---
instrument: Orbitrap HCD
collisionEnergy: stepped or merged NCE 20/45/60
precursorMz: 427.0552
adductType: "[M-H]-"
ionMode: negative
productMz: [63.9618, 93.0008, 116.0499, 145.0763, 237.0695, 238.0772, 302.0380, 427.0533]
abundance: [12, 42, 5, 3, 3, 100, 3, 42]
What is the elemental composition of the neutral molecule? C18H21ClN2O4S2. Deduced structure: CCS(=O)(=O)N1CCc2ccc(NS(=O)(=O)Cc3ccc(Cl)cc3)cc2C1.
